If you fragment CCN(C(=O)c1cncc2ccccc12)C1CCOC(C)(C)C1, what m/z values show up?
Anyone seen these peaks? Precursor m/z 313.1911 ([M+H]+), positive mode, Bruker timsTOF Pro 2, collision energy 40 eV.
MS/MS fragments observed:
84.0812 8 C5H10N+
128.0502 40 C9H6N+
130.0657 25 C9H8N+
156.0447 100 C10H6NO+
158.0605 13 C10H8NO+
173.0715 9 C10H9N2O+
199.0871 4 C12H11N2O+
201.1028 80 C12H13N2O+
313.1917 3 C19H25N2O2+
CCS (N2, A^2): 178.7
